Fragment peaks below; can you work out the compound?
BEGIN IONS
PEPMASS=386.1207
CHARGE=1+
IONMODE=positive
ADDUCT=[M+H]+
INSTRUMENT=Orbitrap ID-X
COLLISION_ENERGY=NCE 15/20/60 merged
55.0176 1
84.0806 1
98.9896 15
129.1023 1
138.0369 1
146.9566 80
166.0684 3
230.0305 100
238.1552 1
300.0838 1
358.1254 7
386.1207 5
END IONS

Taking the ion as [M+H]+, the neutral mass is 386.1207 - 1.0073 = 385.1134 Da.
There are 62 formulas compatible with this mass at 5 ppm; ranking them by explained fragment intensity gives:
C16H23N3O4S2 +1.1 ppm, 100%
C13H24FN3O5S2 -1.9 ppm, 99%
C14H28NO5PS2 -3.2 ppm, 99%
C12H20FN3O10 +0.4 ppm, 91%
Coverage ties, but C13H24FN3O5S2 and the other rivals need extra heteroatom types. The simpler C16H23N3O4S2 is right (+1.1 ppm; RDBE 7).
Breaking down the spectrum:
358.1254 C15H24N3O3S2+, loss of carbon monoxide (CO)
230.0305 C9H12NO2S2+, loss of C7H12N2O2
146.9566 C4H3O2S2+, loss of C12H21N3O2
Substructure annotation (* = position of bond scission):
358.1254 *NCCN(C(=O)C1CCCCN1S(=O)(=O)c1cccs1)C(*)(C)C
230.0305 *C1CCCCN1S(=O)(=O)c1cccs1
146.9566 *S(=O)(=O)c1cccs1
Annotation: CC1(C)C(=O)NCCN1C(=O)C1CCCCN1S(=O)(=O)c1cccs1, C16H23N3O4S2
